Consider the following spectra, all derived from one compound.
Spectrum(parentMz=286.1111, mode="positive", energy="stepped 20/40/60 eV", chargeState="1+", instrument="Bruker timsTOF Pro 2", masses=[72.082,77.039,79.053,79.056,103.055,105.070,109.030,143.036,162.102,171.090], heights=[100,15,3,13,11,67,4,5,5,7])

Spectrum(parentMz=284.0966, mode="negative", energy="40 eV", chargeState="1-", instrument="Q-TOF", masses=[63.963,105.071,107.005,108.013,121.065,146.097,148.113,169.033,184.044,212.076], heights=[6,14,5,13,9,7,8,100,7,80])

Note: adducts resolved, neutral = 285.1038 from 286.1111 as [M+H]+; 285.1039 from 284.0966 as [M-H]-.
{"formula": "C13H19NO4S", "fragments": "from the [M-H]- precursor, 212.076 C10H14NO2S-, 184.044 C8H10NO2S-, 169.033 C8H9O2S-, 108.013 C2H6NO2S-, 105.071 C8H9-", "smiles": "CCc1ccccc1S(=O)(=O)N(CC)C(C)C(=O)O"}
